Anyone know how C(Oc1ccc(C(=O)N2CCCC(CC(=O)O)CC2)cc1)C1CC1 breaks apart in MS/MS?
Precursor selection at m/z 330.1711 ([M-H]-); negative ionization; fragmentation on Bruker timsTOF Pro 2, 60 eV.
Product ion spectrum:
	92.0274 100 C6H4O-
	93.0353 24 C6H5O-
	118.0299 3 C7H4NO-
	120.0226 9 C7H4O2-
	148.0398 8 C8H6NO2-
	160.0386 4
	162.0569 6 C9H8NO2-
	230.1190 10 C14H16NO2-
CCS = 187.5
